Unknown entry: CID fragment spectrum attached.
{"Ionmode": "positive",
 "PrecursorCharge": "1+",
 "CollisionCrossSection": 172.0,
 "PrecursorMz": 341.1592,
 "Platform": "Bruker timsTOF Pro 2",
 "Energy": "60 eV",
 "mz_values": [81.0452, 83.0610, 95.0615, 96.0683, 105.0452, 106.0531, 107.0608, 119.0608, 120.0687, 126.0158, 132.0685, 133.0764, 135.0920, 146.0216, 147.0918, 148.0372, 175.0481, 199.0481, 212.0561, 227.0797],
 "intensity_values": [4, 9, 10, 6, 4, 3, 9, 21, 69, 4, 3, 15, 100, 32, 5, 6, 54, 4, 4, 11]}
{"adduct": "[M+H]+", "neutral_mass": "340.1511", "precursor_ion": "C16H20F3N4O+", "fragments": "227.0797 C11H10F3N2+; 175.0481 C7H6F3N2+; 146.0216 C6H3F3N+; 135.0920 C8H11N2+; 133.0764 C8H9N2+; 120.0687 C7H8N2+; 119.0608 C7H7N2+; 83.0610 C4H7N2+", "formula": "C16H19F3N4O", "rdbe": "8", "groups": "methoxy, aniline nitrogen, pyridine, piperidine, imidazole, trifluoromethyl", "smiles": "COC1(c2nccn2C)CCN(c2ccc(C(F)(F)F)cn2)CC1"}
